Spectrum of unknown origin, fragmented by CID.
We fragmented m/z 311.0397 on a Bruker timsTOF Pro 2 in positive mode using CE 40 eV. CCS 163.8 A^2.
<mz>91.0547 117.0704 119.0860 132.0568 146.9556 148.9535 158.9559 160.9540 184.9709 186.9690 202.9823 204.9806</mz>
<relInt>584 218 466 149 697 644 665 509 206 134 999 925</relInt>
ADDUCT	[M+H]+
FORMULA	C13H15BrN2O2
SMILES	Cc1ccc(OCC(O)Cn2cc(Br)cn2)cc1
